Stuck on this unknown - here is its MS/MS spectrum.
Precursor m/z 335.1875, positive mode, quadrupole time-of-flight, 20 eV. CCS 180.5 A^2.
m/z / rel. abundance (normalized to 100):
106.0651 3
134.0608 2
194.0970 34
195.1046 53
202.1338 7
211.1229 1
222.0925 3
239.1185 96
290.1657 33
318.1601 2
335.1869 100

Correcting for [M+H]+, the parent compound comes out at 335.1875 - 1.0073 = 334.1802 Da.
Tolerance 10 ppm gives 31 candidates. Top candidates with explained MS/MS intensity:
C8H25F2N8O2P -1.2 ppm, 83%
C20H22N4O +2.6 ppm, 100%
C10H20F2N10O +3.8 ppm, 99%
C12H26N6O3S +4.5 ppm, 95%
C20H22N4O accounts for the largest share of fragment intensity and is selected (+2.6 ppm, RDBE 12).
Can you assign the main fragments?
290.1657 C19H20N3+, loss of formamide (or NH3 + CO) (CH3NO)
239.1185 C15H15N2O+, loss of C5H8N2
202.1338 C12H16N3+, loss of C8H7NO
195.1046 C14H13N+, loss of C6H10N3O
194.0970 C14H12N+, loss of C6H11N3O
106.0651 C7H8N+, loss of C13H15N3O
Bond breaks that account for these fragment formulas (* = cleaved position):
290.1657 *C(Nc1cccc(Cn2nc(C)cc2C)c1)c1ccccc1
239.1185 *Cc1cccc(NC(C(N)=O)c2ccccc2)c1
202.1338 *Nc1cccc(Cn2nc(C)cc2C)c1
195.1046 *Cc1cccc(NC(*)c2ccccc2)c1
Hence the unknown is Cc1cc(C)n(Cc2cccc(NC(C(N)=O)c3ccccc3)c2)n1, corresponding to C20H22N4O.
